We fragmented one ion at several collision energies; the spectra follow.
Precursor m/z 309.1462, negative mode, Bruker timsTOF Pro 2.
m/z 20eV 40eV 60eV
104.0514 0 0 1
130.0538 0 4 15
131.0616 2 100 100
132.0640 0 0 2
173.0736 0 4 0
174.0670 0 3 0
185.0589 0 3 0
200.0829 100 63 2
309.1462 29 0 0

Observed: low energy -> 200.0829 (C11H10N3O-) base peak; high energy -> 131.0616 (C8H7N2-) base peak.
Question: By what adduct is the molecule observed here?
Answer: [M-H]-
Question: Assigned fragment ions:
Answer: 200.0829 C11H10N3O-; 131.0616 C8H7N2-; 130.0538 C8H6N2-
Question: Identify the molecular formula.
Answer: C16H18N6O
Question: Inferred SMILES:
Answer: CCc1nnc2n1CCN(C(=O)c1cc(C)cc3c[nH]nc13)C2
